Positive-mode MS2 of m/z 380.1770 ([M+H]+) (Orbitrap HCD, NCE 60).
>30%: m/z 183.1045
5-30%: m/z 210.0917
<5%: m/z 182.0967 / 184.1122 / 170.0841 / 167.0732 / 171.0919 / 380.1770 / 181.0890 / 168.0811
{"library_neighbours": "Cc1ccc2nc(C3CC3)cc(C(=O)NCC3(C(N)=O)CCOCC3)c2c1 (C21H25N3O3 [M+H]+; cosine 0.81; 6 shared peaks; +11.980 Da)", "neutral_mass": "379.1685", "formula": "C25H21N3O", "fragments": "210.0917 C14H12NO+; 184.1122 C13H14N+; 183.1045 C13H13N+; 182.0967 C13H12N+", "class": "Organoheterocyclic compounds > Pyridines and derivatives > Phenylpyridines", "smiles": "Cc1cc(-c2ccc(CC(=O)Nc3ccc(-c4cccnc4)cc3)cc2)ccn1", "name": "Wnt-C59"}
